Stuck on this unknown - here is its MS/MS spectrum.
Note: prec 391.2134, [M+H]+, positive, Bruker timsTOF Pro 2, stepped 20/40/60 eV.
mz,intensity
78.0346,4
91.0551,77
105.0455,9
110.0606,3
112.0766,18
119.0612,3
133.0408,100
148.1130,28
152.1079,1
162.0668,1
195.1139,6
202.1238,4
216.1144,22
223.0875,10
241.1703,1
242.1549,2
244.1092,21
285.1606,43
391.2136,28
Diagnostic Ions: 91.0551 = benzyl/tropylium
Formula: C23H26N4O2
Groups: amide; nitrile; benzene ring; piperidine
Smiles: Cn1cc(C#N)cc1C(=O)N1CCC(C(=O)N(Cc2ccccc2)C2CC2)CC1
